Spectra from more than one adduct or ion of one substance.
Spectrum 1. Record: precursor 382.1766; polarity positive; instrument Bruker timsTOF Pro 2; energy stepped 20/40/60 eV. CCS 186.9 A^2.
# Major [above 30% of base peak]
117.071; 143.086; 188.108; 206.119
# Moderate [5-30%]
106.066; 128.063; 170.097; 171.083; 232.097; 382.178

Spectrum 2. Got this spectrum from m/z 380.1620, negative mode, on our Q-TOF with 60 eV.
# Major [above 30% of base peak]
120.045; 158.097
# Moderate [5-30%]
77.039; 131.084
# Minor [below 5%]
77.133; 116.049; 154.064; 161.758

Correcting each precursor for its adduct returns 381.1693 from 382.1766 as [M+H]+, 381.1693 from 380.1620 as [M-H]-.
Molecular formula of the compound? C21H23N3O4
Main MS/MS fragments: from the [M-H]- precursor, 158.097 C11H12N-, 120.045 C7H6NO-, 77.039 C6H5-
Report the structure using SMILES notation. OC(=O)c1ccccc1C1CCN(C(=O)NCc2ccc(C(N)=O)cc2)CC1
Which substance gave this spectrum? 2-(1-{[(4-carbamoylphenyl)methyl]carbamoyl}piperidin-4-yl)benzoic acid
